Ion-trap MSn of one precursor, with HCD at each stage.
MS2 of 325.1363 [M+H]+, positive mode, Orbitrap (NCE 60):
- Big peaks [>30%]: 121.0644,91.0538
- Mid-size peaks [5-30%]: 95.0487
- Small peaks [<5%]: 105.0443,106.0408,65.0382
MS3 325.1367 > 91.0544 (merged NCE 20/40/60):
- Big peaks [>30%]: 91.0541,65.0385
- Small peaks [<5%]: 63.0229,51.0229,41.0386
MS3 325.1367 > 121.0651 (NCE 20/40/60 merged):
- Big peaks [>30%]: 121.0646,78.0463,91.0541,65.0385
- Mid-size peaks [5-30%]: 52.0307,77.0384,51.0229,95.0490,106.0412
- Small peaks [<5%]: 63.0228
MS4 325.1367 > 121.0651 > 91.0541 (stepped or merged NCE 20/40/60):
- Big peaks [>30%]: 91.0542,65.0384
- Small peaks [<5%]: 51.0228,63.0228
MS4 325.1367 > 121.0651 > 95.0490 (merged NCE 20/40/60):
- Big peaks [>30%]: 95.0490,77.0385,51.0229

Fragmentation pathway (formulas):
C19H21N2OS+ -(C12H14N2OS)-> C7H7+
C19H21N2OS+ -(C11H12N2S)-> C8H9O+ -(CH2O)-> C7H7+
C19H21N2OS+ -(C11H12N2S)-> C8H9O+ -(C2H2)-> C6H7O+
FORMULA: C19H20N2OS
SMILES: COc1ccccc1CSc1nc2c(cc1C#N)CCCCC2
